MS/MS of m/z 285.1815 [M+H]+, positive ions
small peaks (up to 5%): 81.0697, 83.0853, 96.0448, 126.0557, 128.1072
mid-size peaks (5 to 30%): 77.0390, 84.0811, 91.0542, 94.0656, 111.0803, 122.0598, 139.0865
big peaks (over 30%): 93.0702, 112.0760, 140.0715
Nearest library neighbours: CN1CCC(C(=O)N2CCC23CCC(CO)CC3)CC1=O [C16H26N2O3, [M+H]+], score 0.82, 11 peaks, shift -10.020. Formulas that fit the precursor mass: C14H24N2O4 (+2.2 ppm), C15H20N6 (-2.5 ppm), C12H26F2N2OS (+2.9 ppm), C9H25ClN6O2 (+5.2 ppm), C15H25FN2S (+7.0 ppm); 13 CHNOPSFCl formulas within 10 ppm. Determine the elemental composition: C14H24N2O4. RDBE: 4. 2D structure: CC(C)CC(CNC(=O)C1CCN(C)C(=O)C1)C(=O)O. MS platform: Bruker timsTOF Pro 2. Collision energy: 40 eV. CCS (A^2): 163.8.
